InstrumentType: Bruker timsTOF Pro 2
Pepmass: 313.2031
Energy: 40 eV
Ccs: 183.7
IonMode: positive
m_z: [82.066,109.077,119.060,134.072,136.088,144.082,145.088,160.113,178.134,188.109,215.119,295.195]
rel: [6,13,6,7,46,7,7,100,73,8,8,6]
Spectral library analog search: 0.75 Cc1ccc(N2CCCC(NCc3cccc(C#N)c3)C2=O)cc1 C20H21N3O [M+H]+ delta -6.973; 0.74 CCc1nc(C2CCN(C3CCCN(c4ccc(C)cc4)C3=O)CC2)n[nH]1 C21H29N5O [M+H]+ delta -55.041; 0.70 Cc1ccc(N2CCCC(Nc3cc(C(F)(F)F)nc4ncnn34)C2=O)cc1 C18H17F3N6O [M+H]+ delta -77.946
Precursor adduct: [M+H]+
Formulas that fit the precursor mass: C18H24N4O (+2.6 ppm), C16H29N2O2P (-2.7 ppm), C12H26F2N4O3 (-4.7 ppm), C13H30FN2O3P (-6.4 ppm), C11H21FN10 (+7.5 ppm); 19 CHNOPSFCl formulas within 10 ppm
Which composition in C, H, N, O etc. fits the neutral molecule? C18H24N4O
Top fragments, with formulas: 188.109 C12H14NO+, 178.134 C10H16N3+, 160.113 C11H14N+, 136.088 C7H10N3+, 109.077 C6H9N2+
Anyone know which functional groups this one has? lactam; benzene ring; pyrazole
Q: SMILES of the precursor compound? CCCn1cc(NC2CCCN(c3ccc(C)cc3)C2=O)cn1
